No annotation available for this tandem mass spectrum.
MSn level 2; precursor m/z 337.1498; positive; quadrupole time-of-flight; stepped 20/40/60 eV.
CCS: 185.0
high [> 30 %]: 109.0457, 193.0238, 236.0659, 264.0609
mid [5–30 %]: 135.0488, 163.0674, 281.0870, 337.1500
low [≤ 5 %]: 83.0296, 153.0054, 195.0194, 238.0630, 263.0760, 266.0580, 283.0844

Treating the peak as [M+H]+ leaves a neutral of 337.1498 - 1.0073 = 336.1425 Da.
Formula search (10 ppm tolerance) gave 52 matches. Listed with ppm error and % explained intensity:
C11H24F3N2O4P -0.2 ppm, 92%
C16H21FN4OS +1.5 ppm, 97%
C15H23ClF2N2O2 +2.7 ppm, 96%
C14H23F2N2O3P +3.2 ppm, 96%
C13H19F3N4O3 +4.8 ppm, 96%
Top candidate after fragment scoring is C16H21FN4OS at +1.5 ppm with RDBE 8.
Interpreting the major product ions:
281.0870 C12H14FN4OS+, loss of butene (C4H8)
264.0609 C12H11FN3OS+, loss of C4H11N
236.0659 C11H11FN3S+, loss of C5H11NO
193.0238 C9H6FN2S+, loss of C7H16N2O
109.0457 C7H6F+, loss of C9H16N4OS; fluorobenzyl
Substructure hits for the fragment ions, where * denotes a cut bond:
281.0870 *NC(=O)CN(C)c1nnc(Cc2ccccc2F)s1
264.0609 *C(=O)CN(C)c1nnc(Cc2ccccc2F)s1
236.0659 *CN(C)c1nnc(Cc2ccccc2F)s1
193.0238 *c1nnc(Cc2ccccc2F)s1
Assigned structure CN(CC(=O)NC(C)(C)C)c1nnc(Cc2ccccc2F)s1; molecular formula C16H21FN4OS.
